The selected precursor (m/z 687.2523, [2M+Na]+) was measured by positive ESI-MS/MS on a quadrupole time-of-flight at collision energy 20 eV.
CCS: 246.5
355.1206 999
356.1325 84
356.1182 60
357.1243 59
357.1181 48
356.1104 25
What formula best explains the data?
C16H20N4O2S
